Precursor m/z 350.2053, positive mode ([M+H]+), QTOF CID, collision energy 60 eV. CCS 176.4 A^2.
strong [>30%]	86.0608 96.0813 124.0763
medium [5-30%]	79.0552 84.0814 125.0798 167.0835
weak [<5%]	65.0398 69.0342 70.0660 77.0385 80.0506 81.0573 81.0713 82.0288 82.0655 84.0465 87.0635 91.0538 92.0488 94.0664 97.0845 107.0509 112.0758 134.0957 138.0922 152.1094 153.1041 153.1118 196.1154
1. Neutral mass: 349.1977
2. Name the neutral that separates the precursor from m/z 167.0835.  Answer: C8H16F3N
3. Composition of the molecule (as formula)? C16H26F3N3O2
4. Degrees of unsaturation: 4
5. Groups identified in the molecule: lactam, urea, piperidine, trifluoromethyl
6. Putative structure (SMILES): CCC(C)C(NC(=O)N1CCC(N2CCCC2=O)CC1)C(F)(F)F
